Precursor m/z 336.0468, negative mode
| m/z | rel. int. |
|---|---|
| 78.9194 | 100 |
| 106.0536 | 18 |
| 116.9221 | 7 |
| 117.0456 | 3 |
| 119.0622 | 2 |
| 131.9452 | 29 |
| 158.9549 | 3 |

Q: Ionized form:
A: [M-H]-
Q: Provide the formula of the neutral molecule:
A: C13H16BrN5O
Q: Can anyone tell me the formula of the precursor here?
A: C13H15BrN5O-
Q: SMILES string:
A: Cn1ncc(Br)c1C(=O)N1CCCCC1c1ncc[nH]1
Q: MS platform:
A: Bruker timsTOF Pro 2
Q: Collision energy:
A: 60 eV
Q: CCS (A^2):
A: 163.8
